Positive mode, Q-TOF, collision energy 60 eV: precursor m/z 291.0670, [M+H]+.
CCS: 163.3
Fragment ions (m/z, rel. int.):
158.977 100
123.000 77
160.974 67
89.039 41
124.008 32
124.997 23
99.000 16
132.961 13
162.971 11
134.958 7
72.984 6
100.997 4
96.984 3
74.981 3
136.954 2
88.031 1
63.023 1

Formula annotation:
C12H16Cl2N2O2
Give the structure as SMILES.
COCCN(CC(N)=O)Cc1ccc(Cl)c(Cl)c1
